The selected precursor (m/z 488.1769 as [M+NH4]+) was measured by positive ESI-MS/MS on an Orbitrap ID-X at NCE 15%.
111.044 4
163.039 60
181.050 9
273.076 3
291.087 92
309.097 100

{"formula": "C21H26O12", "fragments": "309.097 C15H17O7+; 291.087 C15H15O6+; 181.050 C9H9O4+; 163.039 C9H7O3+; 111.044 C6H7O2+", "smiles": "c1(C=CC(=O)OC2C(O)C=CC(OC3OC(CO)C(O)C(O)C3O)C2O)ccc(O)c(O)c1"}
